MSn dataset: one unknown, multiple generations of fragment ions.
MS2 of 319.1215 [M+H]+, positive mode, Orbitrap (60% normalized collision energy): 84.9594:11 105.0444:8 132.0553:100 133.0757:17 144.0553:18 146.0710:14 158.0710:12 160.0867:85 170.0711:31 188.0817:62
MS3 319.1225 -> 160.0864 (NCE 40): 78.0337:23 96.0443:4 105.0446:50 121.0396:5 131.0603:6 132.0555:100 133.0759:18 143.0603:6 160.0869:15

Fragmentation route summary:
C15H19N4O2S+ -(C6H9NO2S)-> C9H10N3+
Determine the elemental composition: C15H18N4O2S
Write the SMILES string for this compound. N#Cc1cccnc1N1CCOC(C(=O)N2CCSCC2)C1
